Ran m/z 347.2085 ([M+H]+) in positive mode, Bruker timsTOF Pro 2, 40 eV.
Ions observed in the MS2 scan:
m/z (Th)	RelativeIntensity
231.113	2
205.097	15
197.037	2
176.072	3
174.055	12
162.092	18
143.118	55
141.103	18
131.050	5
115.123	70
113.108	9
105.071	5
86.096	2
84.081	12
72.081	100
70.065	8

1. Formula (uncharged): C18H26N4O3
2. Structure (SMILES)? C1CCN(C(=O)NCCc2cccc(C(=O)NC)c2)CC(=O)N1CC
